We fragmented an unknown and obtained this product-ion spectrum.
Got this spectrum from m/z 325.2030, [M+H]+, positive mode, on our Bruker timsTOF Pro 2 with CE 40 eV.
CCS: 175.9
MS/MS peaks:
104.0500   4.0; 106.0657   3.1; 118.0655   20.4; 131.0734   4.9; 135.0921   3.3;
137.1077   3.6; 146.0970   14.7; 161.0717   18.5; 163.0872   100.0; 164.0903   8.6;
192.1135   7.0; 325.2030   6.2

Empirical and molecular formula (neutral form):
C19H24N4O
Which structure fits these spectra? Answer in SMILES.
Cn1nc2c(c1C(=O)N1CCC(Nc3ccccc3)C1)CCCC2
Assigned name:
1-(2-methyl-4,5,6,7-tetrahydro-2H-indazole-3-carbonyl)-N-phenylpyrrolidin-3-amine
